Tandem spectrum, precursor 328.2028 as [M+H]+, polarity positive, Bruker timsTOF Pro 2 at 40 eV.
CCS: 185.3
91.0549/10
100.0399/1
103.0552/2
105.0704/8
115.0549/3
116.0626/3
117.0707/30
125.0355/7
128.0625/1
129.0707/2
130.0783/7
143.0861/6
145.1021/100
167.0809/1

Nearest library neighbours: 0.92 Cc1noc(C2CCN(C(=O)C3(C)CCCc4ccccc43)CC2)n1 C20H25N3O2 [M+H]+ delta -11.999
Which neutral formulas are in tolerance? C12H25N9S (+0.5 ppm), C16H26FN3O3 (-0.9 ppm), C19H25N3O2 (+2.6 ppm), C16H29ClF3N (+4.5 ppm), C15H31ClFNO3 (-6.5 ppm); 28 CHNOPSFCl formulas within 10 ppm
Candidate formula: C19H25N3O2
MS2 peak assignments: 145.1021 C11H13+, 143.0861 C11H11+, 130.0783 C10H10+, 125.0355 C5H5N2O2+, 117.0707 C9H9+, 115.0549 C9H7+, 105.0704 C8H9+, 91.0549 C7H7+
Which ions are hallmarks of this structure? 91.0549 = benzyl/tropylium
Write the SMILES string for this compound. N(C(=O)CCc1nc(C(C)C)no1)C1CCCCc2ccccc21
Which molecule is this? 3-[3-(propan-2-yl)-1,2,4-oxadiazol-5-yl]-N-{6,7,8,9-tetrahydro-5H-benzo[7]annulen-5-yl}propanamide
